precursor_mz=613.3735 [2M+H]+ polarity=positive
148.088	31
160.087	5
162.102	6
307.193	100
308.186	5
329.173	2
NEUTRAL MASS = 306.1844
FORMULA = C19H22N4
GROUPS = secondary amine; benzene ring; imidazole; pyrimidine
NAME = N-({5,7-dimethylimidazo[1,2-a]pyrimidin-3-yl}methyl)-4-methyl-2,3-dihydro-1H-inden-1-amine
SMILES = Cc1cc(C)n2c(CNC3CCc4c(C)cccc43)cnc2n1
INSTRUMENT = Bruker timsTOF Pro 2
COLLISION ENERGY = 20/40/60 eV combined
